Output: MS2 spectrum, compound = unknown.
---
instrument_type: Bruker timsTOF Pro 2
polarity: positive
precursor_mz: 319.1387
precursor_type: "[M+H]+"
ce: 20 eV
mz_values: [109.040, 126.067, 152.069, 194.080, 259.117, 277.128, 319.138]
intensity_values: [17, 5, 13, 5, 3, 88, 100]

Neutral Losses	C2H2O (ketene) to 277.128
Formula	C13H17F3N4O2
Smiles	CC(=O)N1CC(NC(=O)c2c[nH]c(C)n2)CCC1C(F)(F)F
Name	N-[1-acetyl-6-(trifluoromethyl)piperidin-3-yl]-2-methyl-1H-imidazole-4-carboxamide
